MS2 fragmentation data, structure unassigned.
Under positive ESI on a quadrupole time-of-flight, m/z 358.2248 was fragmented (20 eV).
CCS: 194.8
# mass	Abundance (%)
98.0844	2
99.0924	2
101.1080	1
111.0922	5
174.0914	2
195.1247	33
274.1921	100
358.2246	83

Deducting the [M+H]+ adduct from the precursor gives 358.2248 - 1.0073 = 357.2175 Da.
Of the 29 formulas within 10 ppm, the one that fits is C19H27N5O2 (+2.9 ppm, RDBE 9).
Annotated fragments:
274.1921 C16H24N3O+, loss of C3H4N2O
195.1247 C9H15N4O+, loss of C10H13NO
111.0922 C6H11N2+, loss of C13H17N3O2
The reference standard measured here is 2-{4-[(3-methyl-1,2,4-oxadiazol-5-yl)methyl]piperazin-1-yl}-N-[2-(propan-2-yl)phenyl]acetamide, C19H27N5O2, Cc1noc(CN2CCN(CC(=O)Nc3ccccc3C(C)C)CC2)n1.
Some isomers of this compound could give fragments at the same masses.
